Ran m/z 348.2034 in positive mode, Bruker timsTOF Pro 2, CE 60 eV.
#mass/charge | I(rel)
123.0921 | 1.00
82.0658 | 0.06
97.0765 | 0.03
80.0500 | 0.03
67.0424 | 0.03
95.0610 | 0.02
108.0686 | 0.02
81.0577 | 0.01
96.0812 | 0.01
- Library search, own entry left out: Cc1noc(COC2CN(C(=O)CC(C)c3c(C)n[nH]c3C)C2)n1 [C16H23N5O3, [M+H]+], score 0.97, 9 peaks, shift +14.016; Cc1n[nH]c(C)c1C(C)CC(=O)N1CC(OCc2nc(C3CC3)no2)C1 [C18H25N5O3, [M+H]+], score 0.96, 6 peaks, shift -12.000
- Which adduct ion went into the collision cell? [M+H]+
- How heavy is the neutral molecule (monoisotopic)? 347.1957
- Candidate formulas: C9H27ClFN9O2 (+0.3 ppm), C17H25N5O3 (+1.1 ppm), C17H25F4N3 (-6.7 ppm), C17H30FNO3S (+8.9 ppm); 22 CHNOPSFCl formulas within 10 ppm
- Which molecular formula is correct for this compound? C17H25N5O3
- What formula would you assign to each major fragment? 123.0921 C7H11N2+, 97.0765 C5H9N2+, 82.0658 C5H8N+
- Structure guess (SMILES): CCc1noc(COC2CN(C(=O)CC(C)c3c(C)n[nH]c3C)C2)n1
